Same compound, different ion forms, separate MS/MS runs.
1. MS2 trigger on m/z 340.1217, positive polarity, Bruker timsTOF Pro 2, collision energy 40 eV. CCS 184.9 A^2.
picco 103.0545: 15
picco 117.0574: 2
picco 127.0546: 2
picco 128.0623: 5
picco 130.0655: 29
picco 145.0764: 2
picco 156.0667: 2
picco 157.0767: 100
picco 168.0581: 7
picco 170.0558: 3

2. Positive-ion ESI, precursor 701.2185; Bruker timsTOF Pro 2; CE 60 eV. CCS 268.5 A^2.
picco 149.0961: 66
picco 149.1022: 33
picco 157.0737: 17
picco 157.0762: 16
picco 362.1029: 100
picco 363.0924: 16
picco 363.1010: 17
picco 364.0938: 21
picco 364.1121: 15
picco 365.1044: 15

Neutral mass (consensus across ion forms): 339.1144 from 340.1217 as [M+H]+, 339.1146 from 701.2185 as [2M+Na]+
formula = C19H18ClN3O
fragments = from the [M+H]+ precursor, 168.0581 C9H11ClN+; 157.0767 C10H9N2+; 130.0655 C9H8N+; 103.0545 C8H7+
smiles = c1ccccc1-c1cnn(CC(=O)Nc2c(C)cc(C)cc2Cl)c1
